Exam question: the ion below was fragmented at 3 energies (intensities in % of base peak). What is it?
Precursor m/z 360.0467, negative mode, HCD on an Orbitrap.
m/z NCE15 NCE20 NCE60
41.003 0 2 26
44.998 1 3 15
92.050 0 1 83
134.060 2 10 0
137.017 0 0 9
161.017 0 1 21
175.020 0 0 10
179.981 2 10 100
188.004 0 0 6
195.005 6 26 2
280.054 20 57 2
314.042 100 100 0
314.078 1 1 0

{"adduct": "[M+HCOO]-", "fragments": "314.042 C15H12N3OS2-; 195.005 C8H7N2S2-; 134.060 C8H8NO-; 92.050 C6H6N-; 41.003 C2HO-", "formula": "C15H13N3OS2", "name": "2-[(2,1,3-benzothiadiazol-5-ylmethyl)sulfanyl]-N-phenylacetamide", "smiles": "O=C(CSCc1ccc2nsnc2c1)Nc1ccccc1"}
